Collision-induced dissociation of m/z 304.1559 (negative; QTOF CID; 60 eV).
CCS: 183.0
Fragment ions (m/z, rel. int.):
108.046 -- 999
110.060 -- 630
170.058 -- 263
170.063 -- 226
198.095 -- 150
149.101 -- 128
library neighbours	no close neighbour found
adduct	[M-H]-
candidate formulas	C17H23NO4 (+1.5 ppm), C10H20F5N5 (-2.3 ppm), C11H24N5O3P (+4.9 ppm), C12H23F4NO3 (+5.8 ppm); 18 CHNOPSFCl formulas within 10 ppm
formula	C17H23NO4
rdbe	7
name	(2R)-1-{4-[(propan-2-yloxy)methyl]benzoyl}piperidine-2-carboxylic acid
smiles	CC(C)OCc1ccc(C(=O)N2CCCCC2C(=O)O)cc1
